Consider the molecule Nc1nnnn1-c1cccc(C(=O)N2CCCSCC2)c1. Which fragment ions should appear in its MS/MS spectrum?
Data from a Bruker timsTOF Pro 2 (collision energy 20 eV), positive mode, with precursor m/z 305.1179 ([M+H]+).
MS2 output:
# intense (> 30 %)
160.0513, 305.1179
# moderate (5–30 %)
132.0569, 145.0402, 262.1012, 263.0965
# faint (≤ 5 %)
118.0687, 120.0460, 188.0563, 193.0451, 235.0880
